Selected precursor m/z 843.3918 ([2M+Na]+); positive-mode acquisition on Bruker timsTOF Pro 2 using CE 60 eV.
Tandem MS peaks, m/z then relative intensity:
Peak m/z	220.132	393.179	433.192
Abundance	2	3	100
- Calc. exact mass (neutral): 410.2017
- Assign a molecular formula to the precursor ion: C42H56F4N4NaO8+
- Main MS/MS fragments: 393.179 C21H26N2NaO4+
- Calculated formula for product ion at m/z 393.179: C21H26N2NaO4+
- State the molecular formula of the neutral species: C21H28F2N2O4
- Index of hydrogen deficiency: 8
- What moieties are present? amide; alcohol; benzene ring; piperidine; pyrrolidine
- Can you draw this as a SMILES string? O=C(C1CCCN1C(=O)c1ccccc1OC(F)F)N1CCC(CCCO)CC1
- Compound: 3-(1-{1-[2-(difluoromethoxy)benzoyl]pyrrolidine-2-carbonyl}piperidin-4-yl)propan-1-ol
